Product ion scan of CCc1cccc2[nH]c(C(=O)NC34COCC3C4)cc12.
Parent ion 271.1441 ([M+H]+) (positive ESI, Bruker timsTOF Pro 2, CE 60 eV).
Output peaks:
+++ (>30%) | 169.0770 [C11H9N2+] / 144.0804 [C10H10N+] / 117.0703 / 115.0546 [C9H7+]
++ (5-30%) | 197.0705 [C12H9N2O+] / 180.0838 / 171.0926 [C11H11N2+] / 168.0804 / 167.0730 / 166.0657 / 158.0974 / 154.0667 [C11H8N+] / 152.0516 [C11H6N+] / 143.0719 [C10H9N+] / 142.0627 / 130.0666 [C9H8N+] / 129.0720 [C10H9+] / 127.0554 [C10H7+] / 91.0537 [C7H7+] / 67.0423 [C4H5N+]
